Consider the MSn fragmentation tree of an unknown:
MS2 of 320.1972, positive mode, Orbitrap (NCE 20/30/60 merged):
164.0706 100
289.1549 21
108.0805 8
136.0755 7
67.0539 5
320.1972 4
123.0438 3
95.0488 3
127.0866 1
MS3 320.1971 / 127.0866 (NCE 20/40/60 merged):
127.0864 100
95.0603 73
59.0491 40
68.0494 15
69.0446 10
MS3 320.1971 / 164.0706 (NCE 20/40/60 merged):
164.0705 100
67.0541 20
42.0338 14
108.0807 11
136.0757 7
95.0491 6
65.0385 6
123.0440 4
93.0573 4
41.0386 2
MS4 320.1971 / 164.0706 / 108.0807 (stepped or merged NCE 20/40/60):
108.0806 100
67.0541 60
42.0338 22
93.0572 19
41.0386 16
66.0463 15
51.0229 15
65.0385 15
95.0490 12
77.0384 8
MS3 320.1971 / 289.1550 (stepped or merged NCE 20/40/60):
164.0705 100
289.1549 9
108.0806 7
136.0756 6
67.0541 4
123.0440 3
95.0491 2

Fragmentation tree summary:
C17H26N3O3+, minus C11H15NO2 gives C6H11N2O+
C17H26N3O3+, minus C8H16N2O gives C9H10NO2+, minus C2O2 gives C7H10N+
C17H26N3O3+, minus CH5N gives C16H21N2O3+
Q: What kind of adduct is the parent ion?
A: [M+H]+
Q: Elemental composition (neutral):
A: C17H25N3O3
Q: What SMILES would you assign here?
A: CCc1cc(C(=O)N(CC(=O)NC)CC2CCC2)cn(C)c1=O
